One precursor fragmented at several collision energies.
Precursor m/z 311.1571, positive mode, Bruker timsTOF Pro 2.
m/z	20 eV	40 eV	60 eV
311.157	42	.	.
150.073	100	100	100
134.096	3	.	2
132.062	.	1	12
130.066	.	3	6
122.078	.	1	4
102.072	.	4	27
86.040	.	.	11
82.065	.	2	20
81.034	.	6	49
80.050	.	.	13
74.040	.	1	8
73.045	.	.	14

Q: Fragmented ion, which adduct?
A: [M+H]+
Q: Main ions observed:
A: 150.073 C6H10F2NO+; 132.062 C6H8F2N+; 102.072 C5H9FN+; 86.040 C4H5FN+; 82.065 C5H8N+; 81.034 C5H5O+; 73.045 C4H6F+
Q: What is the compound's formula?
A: C16H20F2N2O2
Q: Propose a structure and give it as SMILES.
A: O=C(CN1CC(F)(F)CC1CO)N1CCc2ccccc2C1
